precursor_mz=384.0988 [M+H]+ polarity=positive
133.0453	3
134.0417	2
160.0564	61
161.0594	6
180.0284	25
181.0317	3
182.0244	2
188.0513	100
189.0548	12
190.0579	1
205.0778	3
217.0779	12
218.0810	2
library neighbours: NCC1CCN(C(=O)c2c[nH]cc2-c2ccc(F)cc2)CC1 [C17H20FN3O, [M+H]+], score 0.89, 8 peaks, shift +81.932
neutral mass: 383.0904
candidate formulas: C16H19Cl2N5O2 (-0.1 ppm), C20H15F2N3OS (+3.0 ppm), C16H18ClN3O6 (+8.1 ppm); 151 CHNOPSFCl formulas within 10 ppm
formula: C20H15F2N3OS
precursor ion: C20H16F2N3OS+
fragments: 217.0779 C12H10FN2O+; 188.0513 C11H7FNO+
smiles: Fc1ccc2cc(C(=O)NCCc3nc4cc(F)ccc4s3)c(C)nc2c1
instrument: Bruker timsTOF Pro 2
collision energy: 40 eV
ccs: 189.2
